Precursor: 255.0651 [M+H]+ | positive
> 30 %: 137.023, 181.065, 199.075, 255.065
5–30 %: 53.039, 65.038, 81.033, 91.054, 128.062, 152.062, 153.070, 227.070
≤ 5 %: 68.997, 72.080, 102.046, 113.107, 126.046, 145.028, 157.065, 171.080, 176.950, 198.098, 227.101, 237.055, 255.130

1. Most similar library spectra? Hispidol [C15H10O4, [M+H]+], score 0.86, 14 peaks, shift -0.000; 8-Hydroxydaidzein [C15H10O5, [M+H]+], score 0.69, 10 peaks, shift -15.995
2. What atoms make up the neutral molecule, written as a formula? C15H10O4
3. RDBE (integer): 11
4. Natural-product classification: Shikimates and Phenylpropanoids; Isoflavonoids
5. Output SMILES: O=c1c(-c2ccc(O)cc2)coc2cc(O)ccc12
6. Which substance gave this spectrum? daidzein
7. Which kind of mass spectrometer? Orbitrap ID-X, MSn scans merged into one pseudo-MS2
8. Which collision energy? stepped or merged NCE 20/40/45/60
